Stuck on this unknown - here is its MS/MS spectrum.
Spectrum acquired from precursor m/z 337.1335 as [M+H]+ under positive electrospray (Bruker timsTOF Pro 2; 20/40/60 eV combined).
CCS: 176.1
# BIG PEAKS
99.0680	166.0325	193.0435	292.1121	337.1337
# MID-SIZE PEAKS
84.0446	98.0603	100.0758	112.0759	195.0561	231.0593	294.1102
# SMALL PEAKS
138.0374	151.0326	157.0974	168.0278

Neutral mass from [M+H]+: 337.1335 - 1.0073 = 336.1262 Da.
My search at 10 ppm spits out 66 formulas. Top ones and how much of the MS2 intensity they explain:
C12H21FN4O4S -1.6 ppm, 80%
C15H20N4O3S +1.8 ppm, 94%
C14H22ClFN2O4 +3.0 ppm, 78%
C9H21N8O2PS +4.9 ppm, 67%
Result: C15H20N4O3S explains the most MS/MS signal at +1.8 ppm, RDBE 8.
Fragment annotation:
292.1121 C14H18N3O2S+, loss of formamide (or NH3 + CO) (CH3NO)
231.0593 C12H11N2OS+, loss of C3H10N2O2
193.0435 C9H9N2OS+, loss of C6H12N2O2
112.0759 C6H10NO+, loss of C9H11N3O2S
100.0758 C5H10NO+, loss of C10H11N3O2S; methylene-morpholinium
98.0603 C5H8NO+, loss of C10H13N3O2S
84.0446 C4H6NO+, loss of C11H15N3O2S
Each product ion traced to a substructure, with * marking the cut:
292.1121 *C1C(C)OCCN1Cc1nc2sc(C)c(C)c2c(=O)[nH]1
193.0435 *Cc1nc2sc(C)c(C)c2c(=O)[nH]1
112.0759 *CN1CCOC(C)C1*
100.0758 *C1C(C)OCCN1*
Answer: C15H20N4O3S, Cc1sc2nc(CN3CCOC(C)C3C(N)=O)[nH]c(=O)c2c1C
Stereochemistry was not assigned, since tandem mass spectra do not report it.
